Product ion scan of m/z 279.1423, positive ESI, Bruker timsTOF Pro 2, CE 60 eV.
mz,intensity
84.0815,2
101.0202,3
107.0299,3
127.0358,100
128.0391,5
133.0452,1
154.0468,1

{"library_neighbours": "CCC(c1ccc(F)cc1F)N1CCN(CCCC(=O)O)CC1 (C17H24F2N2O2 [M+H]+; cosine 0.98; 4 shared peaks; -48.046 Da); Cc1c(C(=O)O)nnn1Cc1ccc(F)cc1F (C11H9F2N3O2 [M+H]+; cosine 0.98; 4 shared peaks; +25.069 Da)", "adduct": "[M+H]+", "formula": "C14H16F2N4", "fragments": "127.0358 C7H5F2+", "smiles": "c1ccc(F)c(Cc2nnc3n2CCN(CC)C3)c1F"}
